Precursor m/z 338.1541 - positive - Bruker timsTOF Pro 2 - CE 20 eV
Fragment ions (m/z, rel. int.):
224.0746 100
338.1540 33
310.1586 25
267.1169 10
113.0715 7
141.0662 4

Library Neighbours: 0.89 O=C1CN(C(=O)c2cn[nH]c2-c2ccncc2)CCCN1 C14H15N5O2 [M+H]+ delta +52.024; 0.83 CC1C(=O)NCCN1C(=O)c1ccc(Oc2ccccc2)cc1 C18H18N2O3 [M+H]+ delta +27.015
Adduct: [M+H]+
Candidate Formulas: C24H19NO (+0.5 ppm), C16H23N3O3S (+2.4 ppm), C12H23N3O8 (-5.0 ppm), C13H21F2N3O5 (+5.6 ppm), C10H23ClF3N5O2 (-7.2 ppm); 47 CHNOPSFCl formulas within 10 ppm
Formula: C16H23N3O3S
Groups: amide, lactam, piperazine, thiophene
Smiles: Cc1cc(NC(=O)C(C)(C)C)sc1C(=O)N1CCNC(=O)C1C
